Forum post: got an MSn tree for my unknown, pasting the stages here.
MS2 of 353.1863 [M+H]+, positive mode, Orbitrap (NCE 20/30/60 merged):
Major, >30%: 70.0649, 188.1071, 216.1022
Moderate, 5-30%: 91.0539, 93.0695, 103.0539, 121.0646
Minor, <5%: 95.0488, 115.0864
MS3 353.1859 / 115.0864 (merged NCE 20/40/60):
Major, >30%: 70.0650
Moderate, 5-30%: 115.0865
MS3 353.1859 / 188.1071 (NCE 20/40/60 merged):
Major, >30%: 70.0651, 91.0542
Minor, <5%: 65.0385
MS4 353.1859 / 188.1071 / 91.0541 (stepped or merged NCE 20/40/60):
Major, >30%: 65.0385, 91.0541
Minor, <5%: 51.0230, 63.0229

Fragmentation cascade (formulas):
C21H25N2O3+, minus C16H14O2 gives C5H11N2O+
C21H25N2O3+, minus C9H11NO2 gives C12H14NO+, minus C5H7NO gives C7H7+
Top-ranked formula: C21H24N2O3. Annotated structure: CC(NC(=O)C1CCCN1C(=O)Cc1ccccc1)c1cccc(O)c1.
